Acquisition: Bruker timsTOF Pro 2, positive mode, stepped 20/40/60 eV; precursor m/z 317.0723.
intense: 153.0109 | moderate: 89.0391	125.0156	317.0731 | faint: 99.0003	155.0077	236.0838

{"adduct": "[M+H]+", "formula": "C13H17ClN2O3S", "groups": "amide, sulfonamide, benzene ring, piperidine, aryl chloride", "smiles": "c1c(C)ccc(C(=O)N2CCCC(S(N)(=O)=O)C2)c1Cl"}
